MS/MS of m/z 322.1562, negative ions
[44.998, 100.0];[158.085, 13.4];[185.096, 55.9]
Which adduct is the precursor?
[M+HCOO]-
Candidate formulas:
C18H19N3 (+0.4 ppm), C10H20F5N3 (+0.9 ppm), C8H17F2N9 (+1.8 ppm), C10H23N5O2S (+2.7 ppm), C15H20FN3O (-3.8 ppm)
Best-fit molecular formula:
C18H19N3
Formula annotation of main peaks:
158.085 C10H10N2-
Enter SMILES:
Cc1[nH]c(-c2cccc(NCc3ccccc3)c2)nc1C
Instrument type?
Orbitrap ID-X
Collision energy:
NCE 60
